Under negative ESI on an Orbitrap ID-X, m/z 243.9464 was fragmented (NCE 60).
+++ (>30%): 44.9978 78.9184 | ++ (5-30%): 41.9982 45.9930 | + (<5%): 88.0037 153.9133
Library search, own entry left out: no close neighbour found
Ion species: [M+HCOO]-
What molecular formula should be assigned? C3H6BrNO4
Do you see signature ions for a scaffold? 78.9184 = bromide
Please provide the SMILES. O=[N+]([O-])C(Br)(CO)CO
Name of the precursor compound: bronopol
